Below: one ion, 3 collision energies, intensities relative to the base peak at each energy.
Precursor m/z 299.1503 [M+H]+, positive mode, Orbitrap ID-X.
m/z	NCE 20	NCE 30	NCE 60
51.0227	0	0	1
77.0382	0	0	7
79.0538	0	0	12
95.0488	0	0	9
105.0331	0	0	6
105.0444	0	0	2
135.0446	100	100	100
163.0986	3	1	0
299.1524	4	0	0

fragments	135.0446 C8H7O2+, 79.0538 C6H7+
formula	C16H18N4O2
class	Organoheterocyclic compounds > Diazinanes > Piperazines
smiles	c1cnc(N2CCN(Cc3ccc4c(c3)OCO4)CC2)nc1
name	piribedil
